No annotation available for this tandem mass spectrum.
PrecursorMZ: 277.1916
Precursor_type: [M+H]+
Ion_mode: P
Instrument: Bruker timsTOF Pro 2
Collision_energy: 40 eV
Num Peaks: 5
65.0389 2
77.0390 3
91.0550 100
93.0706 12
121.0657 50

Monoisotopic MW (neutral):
276.1838
What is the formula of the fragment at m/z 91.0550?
C7H7+
List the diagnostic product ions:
91.0550 = benzyl/tropylium; 77.0390 = phenyl
What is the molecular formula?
C16H24N2O2
RDBE:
6
2D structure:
COc1ccccc1CN1CCCC(CCC(N)=O)C1
